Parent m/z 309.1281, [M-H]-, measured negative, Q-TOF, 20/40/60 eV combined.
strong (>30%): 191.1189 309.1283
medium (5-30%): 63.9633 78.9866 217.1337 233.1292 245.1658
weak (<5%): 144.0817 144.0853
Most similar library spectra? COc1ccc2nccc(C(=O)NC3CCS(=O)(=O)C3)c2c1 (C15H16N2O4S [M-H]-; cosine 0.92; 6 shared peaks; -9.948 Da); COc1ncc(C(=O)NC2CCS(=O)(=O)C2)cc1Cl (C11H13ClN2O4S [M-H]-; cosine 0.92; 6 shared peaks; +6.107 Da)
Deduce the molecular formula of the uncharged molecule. C15H22N2O3S
Give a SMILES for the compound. c1ccc(C)c(NCC(=O)NC2CCS(=O)(=O)C2)c1CC
